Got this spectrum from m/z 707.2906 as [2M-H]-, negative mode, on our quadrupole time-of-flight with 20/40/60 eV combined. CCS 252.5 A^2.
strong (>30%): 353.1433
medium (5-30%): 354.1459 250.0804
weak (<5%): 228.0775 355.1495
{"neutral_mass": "354.1492", "formula": "C19H19FN4O2", "smiles": "O=C(c1ccc2[nH]cnc2c1)N(CC)CC(=O)NCc1ccc(F)cc1"}
